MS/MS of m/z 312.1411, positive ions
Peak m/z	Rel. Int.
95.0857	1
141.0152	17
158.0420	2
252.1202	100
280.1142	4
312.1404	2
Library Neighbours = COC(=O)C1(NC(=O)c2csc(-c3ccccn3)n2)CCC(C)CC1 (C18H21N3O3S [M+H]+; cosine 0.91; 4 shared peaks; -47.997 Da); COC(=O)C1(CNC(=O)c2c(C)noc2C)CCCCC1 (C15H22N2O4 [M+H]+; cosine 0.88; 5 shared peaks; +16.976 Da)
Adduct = [M+H]+
Formula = C16H19F2NO3
Fragments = 280.1142 C15H16F2NO2+; 252.1202 C14H16F2NO+; 141.0152 C7H3F2O+
Smiles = COC(=O)C1(NC(=O)c2ccc(F)c(F)c2)CCC(C)CC1
Instrument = Bruker timsTOF Pro 2
Collision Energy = 20 eV
Ccs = 168.1
